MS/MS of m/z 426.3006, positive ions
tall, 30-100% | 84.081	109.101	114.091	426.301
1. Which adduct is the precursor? [M+H]+
2. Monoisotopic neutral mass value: 425.2930
3. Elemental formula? C27H39NO3
4. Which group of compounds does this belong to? Steroidal alkaloids
5. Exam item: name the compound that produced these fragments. Jervine
6. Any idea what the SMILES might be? CC1=C2C(=O)C3C(CC=C4CC(O)CCC43C)C2CCC12OC1CC(C)CNC1C2C
7. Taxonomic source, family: Melanthiaceae
8. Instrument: Orbitrap ID-X
9. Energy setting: NCE 45
